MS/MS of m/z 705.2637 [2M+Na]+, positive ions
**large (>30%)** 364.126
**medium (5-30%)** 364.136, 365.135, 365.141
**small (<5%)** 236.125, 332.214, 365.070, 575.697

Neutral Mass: 341.1376
Formula: C18H19N3O4
Smiles: COC(=O)c1coc(C(=O)NCCCc2nc3ccccc3n2C)c1
Instrument: Bruker timsTOF Pro 2
Collision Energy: 20 eV
Ccs: 257.4
